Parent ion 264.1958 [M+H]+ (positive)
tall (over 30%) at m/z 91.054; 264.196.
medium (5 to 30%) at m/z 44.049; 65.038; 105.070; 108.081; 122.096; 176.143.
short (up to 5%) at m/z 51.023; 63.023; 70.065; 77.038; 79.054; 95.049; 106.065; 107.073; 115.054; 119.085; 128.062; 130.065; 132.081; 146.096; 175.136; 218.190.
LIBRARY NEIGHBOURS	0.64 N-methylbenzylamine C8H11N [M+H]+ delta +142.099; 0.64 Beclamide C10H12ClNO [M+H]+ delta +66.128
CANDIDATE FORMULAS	C16H25NO2 (0.0 ppm), C9H25N7S (-2.6 ppm), C11H26ClN5 (+3.2 ppm), C13H26FNO3 (-4.4 ppm)
FORMULA	C16H25NO2
FRAGMENTS	176.143 C12H18N+; 122.096 C8H12N+; 108.081 C7H10N+; 105.070 C8H9+; 91.054 C7H7+; 70.065 C4H8N+; 65.038 C5H5+; 44.049 C2H6N+
RDBE	5
CLASS	Organoheterocyclic compounds > Indoles and derivatives
NAME	Dendrobine
SMILES	CC(C)C1C2OC(=O)C1C1CCC3CN(C)C2C31C
MAIN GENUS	Dendrobium
INSTRUMENT	Orbitrap ID-X, MSn scans merged into one pseudo-MS2
COLLISION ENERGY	merged NCE 20/40/60/75
